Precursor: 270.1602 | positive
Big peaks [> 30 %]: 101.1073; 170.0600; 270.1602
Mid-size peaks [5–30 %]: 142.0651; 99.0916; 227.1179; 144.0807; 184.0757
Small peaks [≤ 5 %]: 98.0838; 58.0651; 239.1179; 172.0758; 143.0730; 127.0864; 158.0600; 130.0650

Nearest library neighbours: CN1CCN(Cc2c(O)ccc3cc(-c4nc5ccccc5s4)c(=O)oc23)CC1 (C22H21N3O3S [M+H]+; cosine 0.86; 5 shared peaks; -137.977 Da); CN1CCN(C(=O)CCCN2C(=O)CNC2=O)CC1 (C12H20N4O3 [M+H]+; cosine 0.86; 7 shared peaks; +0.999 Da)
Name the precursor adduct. [M+H]+
Formula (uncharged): C16H19N3O
Main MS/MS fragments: 227.1179 C14H15N2O+; 170.0600 C11H8NO+; 142.0651 C10H8N+; 101.1073 C5H13N2+; 99.0916 C5H11N2+
Rings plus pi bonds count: 9
Identify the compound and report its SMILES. CN1CCN(C(=O)Cc2cccc3ncccc23)CC1
Instrument: Orbitrap ID-X
Energy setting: 30% (normalized)
